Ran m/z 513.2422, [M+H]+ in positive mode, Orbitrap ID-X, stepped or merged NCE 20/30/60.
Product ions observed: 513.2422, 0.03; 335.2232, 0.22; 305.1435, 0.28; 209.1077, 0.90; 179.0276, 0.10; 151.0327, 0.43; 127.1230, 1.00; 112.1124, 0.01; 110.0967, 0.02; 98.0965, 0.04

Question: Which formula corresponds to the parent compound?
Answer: C29H32N6OS
Question: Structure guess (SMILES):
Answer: C1CC(N2CC3(CCN(C(=O)Cc4cn5cc(C)sc5n4)CC3)C2)c2ccc(-c3cc(C)ncn3)cc21
